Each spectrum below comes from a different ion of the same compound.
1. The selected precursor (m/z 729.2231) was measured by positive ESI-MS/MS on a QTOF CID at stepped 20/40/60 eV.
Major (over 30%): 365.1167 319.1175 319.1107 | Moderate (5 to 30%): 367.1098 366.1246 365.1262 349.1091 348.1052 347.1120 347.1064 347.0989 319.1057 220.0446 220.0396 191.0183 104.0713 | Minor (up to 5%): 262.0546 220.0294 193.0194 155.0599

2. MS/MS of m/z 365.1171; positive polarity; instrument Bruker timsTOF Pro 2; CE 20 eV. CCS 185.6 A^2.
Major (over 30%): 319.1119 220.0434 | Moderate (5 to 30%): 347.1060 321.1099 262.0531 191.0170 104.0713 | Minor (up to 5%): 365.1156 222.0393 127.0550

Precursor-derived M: 364.1079 from 729.2231 as [2M+H]+, 364.1098 from 365.1171 as [M+H]+.
Q: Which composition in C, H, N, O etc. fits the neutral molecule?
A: C17H20N2O5S
Q: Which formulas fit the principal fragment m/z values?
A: from the [2M+H]+ precursor, 365.1167 C17H21N2O5S+; 104.0713 C4H10NO2+
Q: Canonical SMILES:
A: c1cc(S(=O)(=O)NCCC(=O)NC(C)(C)C(=O)O)cc2ccccc12
